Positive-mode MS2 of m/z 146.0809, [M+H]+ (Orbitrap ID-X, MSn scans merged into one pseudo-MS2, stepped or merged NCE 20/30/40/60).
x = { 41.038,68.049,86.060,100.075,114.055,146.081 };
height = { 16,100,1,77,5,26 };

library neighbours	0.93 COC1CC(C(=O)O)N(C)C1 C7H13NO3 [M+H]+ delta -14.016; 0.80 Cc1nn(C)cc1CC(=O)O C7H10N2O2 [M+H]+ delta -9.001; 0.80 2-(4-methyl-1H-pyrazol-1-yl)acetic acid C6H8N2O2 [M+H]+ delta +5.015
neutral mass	145.0739
candidate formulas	C6H11NO3 (-1.9 ppm)
formula	C6H11NO3
smiles	C1NC(C(=O)O)CC1OC
name	(2s,4r)-4-methoxyproline
